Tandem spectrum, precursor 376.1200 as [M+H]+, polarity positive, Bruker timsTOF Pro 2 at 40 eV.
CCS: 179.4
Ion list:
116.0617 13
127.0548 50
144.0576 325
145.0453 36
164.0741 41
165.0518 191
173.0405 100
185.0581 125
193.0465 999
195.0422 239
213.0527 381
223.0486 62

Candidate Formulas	C17H20F3NO3S (+3.0 ppm), C13H23ClFNO8 (+8.3 ppm), C15H20F2N3O4P (-8.6 ppm); 106 CHNOPSFCl formulas within 10 ppm
Formula	C17H20F3NO3S
Groups	amide, sulfone, benzene ring, trifluoromethyl
Smiles	CCN(C(=O)C1CC1c1ccccc1C(F)(F)F)C1CCS(=O)(=O)C1
